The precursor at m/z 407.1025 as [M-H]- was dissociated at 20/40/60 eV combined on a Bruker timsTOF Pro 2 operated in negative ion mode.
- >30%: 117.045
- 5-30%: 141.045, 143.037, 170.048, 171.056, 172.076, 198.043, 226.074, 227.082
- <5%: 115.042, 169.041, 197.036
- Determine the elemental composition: C20H17ClN6O2
- What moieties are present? amide; benzene ring; aryl chloride
- Top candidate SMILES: CCc1onc(-c2ccccc2Cl)c1C(=O)NCc1nnnn1-c1ccccc1
